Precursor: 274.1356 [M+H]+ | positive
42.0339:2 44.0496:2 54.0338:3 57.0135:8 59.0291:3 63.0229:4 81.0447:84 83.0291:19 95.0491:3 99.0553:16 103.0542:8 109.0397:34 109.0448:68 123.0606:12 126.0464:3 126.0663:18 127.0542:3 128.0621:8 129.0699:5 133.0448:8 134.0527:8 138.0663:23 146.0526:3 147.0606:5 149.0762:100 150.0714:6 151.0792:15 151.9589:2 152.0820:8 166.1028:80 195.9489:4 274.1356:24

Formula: C15H16FN3O
Fragments: 166.1028 C10H13FN+; 149.0762 C10H10F+; 81.0447 C4H5N2+
Smiles: CC1(c2ccc(F)cc2)CC1NC(=O)Cc1ccn[nH]1
Name: N-[2-(4-fluorophenyl)-2-methylcyclopropyl]-2-(1H-pyrazol-5-yl)acetamide
Instrument: Orbitrap ID-X, MSn scans merged into one pseudo-MS2
Collision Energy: merged NCE 15/20/30/40/60
